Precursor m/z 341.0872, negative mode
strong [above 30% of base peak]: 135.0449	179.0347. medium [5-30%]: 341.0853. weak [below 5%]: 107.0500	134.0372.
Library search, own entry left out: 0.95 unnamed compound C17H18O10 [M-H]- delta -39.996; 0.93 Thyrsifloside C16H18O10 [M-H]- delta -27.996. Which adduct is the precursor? [M-H]-. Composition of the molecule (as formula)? C15H18O9. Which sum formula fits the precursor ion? C15H17O9-. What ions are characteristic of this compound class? 179.0347 = caffeate. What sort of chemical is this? Organooxygen compounds / Carbohydrates and carbohydrate conjugates. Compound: Caffeic acid 3-glucoside. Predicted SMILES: O=C(O)C=Cc1ccc(O)c(OC2OC(CO)C(O)C(O)C2O)c1. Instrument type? Orbitrap ID-X. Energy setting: merged NCE 20/30/60.
